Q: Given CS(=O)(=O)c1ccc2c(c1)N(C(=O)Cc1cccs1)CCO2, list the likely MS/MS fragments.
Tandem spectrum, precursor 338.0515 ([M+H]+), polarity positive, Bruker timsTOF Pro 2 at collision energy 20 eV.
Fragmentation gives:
5-30% at m/z 125.0060 [C6H5OS+] 212.0384 [C9H10NO3S+] 214.0541 [C9H12NO3S+] 240.0334 [C10H10NO4S+] 259.0666 [C14H13NO2S+].
30-100% at m/z 97.0113 [C5H5S+] 135.0685 [C8H9NO+] 338.0525 [C15H16NO4S2+].
